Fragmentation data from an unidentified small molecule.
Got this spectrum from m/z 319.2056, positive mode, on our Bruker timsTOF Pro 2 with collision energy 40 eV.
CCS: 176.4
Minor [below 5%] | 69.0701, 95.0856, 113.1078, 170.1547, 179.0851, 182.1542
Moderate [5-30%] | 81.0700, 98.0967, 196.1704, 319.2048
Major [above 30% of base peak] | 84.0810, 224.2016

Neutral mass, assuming [M+H]+: 319.2056 - 1.0073 = 318.1983 Da.
Elemental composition C15H30N2O3S (+1.9 ppm, RDBE 2), picked from 14 formulas within 10 ppm.
My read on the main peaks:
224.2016 C14H26NO+, loss of CH5NO2S
196.1704 C12H22NO+, loss of C3H9NO2S
170.1547 C10H20NO+, loss of C5H11NO2S
98.0967 C6H12N+, loss of C9H19NO3S
84.0810 C5H10N+, loss of C10H21NO3S; tetrahydropyridinium (piperidine type)
81.0700 C6H9+, loss of C9H22N2O3S
Hit: N-{1-[4-(oxan-4-yl)butyl]piperidin-3-yl}methanesulfonamide, C15H30N2O3S, CS(=O)(=O)NC1CCCN(CCCCC2CCOCC2)C1
